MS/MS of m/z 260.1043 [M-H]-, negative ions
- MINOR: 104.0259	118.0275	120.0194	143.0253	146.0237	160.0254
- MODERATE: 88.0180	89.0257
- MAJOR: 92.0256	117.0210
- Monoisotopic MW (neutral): 261.1113
- Best-fit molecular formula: C13H15N3O3
- Title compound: 4-ethoxy-N-(4-ethyl-1,2,5-oxadiazol-3-yl)benzamide
- Write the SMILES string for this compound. CCOc1ccc(C(=O)Nc2nonc2CC)cc1
- Which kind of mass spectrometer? Bruker timsTOF Pro 2
- CE: 60 eV
- Collision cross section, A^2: 164.6
